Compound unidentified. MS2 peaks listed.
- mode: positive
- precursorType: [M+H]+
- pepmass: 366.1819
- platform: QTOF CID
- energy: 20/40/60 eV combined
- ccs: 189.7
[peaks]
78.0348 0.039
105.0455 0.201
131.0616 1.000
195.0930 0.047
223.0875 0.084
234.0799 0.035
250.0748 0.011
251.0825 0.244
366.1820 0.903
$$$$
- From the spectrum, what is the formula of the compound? C21H23N3O3
- Structure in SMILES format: CC1CN(C(=O)c2cccc(OCc3cn4ccccc4n3)c2)CC1CO
